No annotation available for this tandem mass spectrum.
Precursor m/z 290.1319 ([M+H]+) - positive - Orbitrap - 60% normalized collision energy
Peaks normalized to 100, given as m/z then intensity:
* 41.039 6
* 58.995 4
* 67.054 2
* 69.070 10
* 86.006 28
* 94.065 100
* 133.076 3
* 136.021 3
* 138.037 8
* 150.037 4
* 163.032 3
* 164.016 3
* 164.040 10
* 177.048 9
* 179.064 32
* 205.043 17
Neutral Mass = 289.1249
Precursor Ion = C15H20N3OS+
Fragments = 205.043 C10H9N2OS+; 179.064 C9H11N2S+; 177.048 C9H9N2S+; 164.040 C8H8N2S+; 94.065 C6H8N+; 86.006 C3H4NS+; 69.070 C5H9+; 41.039 C3H5+
Formula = C15H19N3OS
Rdbe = 8
Groups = amide, thiazole
Smiles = n1ccsc1-n1c(C)cc(C(=O)NC2(C)CCC2)c1C
